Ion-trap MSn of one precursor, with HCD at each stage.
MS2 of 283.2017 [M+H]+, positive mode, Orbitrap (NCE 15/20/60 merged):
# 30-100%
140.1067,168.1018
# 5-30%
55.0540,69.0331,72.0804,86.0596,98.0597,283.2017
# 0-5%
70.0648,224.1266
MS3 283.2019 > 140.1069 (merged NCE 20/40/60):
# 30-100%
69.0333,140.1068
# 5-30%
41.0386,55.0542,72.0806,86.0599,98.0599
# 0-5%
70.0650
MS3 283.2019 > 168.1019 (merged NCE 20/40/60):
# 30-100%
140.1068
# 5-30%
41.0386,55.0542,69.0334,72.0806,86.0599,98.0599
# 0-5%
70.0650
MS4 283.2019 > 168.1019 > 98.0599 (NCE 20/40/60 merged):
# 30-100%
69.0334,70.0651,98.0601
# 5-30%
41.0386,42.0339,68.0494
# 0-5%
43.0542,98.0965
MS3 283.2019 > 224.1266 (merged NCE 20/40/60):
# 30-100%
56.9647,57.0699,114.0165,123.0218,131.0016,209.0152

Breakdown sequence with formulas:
C15H27N2O3+ -(C7H13NO2)-> C8H14NO+
C15H27N2O3+ -(C6H13NO)-> C9H14NO2+ -(C4H6O)-> C5H8NO+
C15H27N2O3+ -(C3H9N)-> C12H18NO3+
Formula	C15H26N2O3
Smiles	CC(C)C(C(=O)NC1CCC(O)CC1)N1CCCC1=O
